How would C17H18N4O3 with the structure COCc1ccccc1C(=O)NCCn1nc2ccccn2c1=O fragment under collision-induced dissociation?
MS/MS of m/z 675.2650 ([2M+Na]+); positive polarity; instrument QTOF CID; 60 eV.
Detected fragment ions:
149.061 4 [C9H9O2+] | 151.099 3 [C7H11N4+] | 183.124 19 | 349.127 100 [C17H18N4NaO3+]
CCS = 251.4
